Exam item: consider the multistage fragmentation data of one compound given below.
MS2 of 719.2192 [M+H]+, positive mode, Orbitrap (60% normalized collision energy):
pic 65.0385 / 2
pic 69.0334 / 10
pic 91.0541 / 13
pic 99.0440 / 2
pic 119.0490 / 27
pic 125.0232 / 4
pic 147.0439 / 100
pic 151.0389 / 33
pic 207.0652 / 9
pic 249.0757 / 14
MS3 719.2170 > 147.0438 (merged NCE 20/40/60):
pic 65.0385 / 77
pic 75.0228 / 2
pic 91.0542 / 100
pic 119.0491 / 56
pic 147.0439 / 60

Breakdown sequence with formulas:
C34H39O17+ -(C25H32O15)-> C9H7O2+
{"formula": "C34H38O17", "smiles": "COc1cc(-c2c(C)cc(OC3OC(CO)C(O)C(O)C3O)cc2OC2OC(CO)C(O)C(O)C2OC(=O)C=Cc2ccc(O)cc2)oc(=O)c1", "name": "Aloenin B", "main_family": "Asphodelaceae"}
